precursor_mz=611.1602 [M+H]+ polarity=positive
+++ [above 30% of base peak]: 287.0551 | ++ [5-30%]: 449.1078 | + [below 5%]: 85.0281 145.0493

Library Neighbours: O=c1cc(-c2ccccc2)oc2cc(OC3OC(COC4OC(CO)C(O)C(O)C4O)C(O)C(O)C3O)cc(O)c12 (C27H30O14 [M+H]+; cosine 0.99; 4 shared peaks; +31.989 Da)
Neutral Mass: 610.1534
Candidate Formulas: C27H30O16 (-0.8 ppm), C27H27ClF4N6O2S (-1.9 ppm), C35H22F4N2O4 (+2.2 ppm), C18H37F2O16PS (+3.5 ppm), C19H30F3N4O13P (+4.9 ppm); 508 CHNOPSFCl formulas within 5 ppm
Formula: C27H30O16
Rdbe: 13
Np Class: Shikimates and Phenylpropanoids; Flavonoids; Flavonols
Name: Kaempferol 3,7-diglucoside
Smiles: O=c1c(OC2OC(CO)C(O)C(O)C2O)c(-c2ccc(O)cc2)oc2cc(OC3OC(CO)C(O)C(O)C3O)cc(O)c12
Reported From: Vicia faba, Trigonella foenum-graecum, Wisteria floribunda, among others
Instrument: Orbitrap ID-X
Collision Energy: NCE 20
